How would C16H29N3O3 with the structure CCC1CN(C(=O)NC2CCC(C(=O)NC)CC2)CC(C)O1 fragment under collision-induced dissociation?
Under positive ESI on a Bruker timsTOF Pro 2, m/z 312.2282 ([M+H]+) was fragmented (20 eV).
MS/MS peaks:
30-100%: m/z 183.114 [C9H15N2O2+]; 130.123 [C7H16NO+]
5-30%: m/z 140.107 [C8H14NO+]; 156.102 [C8H14NO2+]; 312.228 [C16H30N3O3+]
0-5%: m/z 139.124 [C8H15N2+]; 126.092 [C7H12NO+]
Ion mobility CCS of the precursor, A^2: 181.4
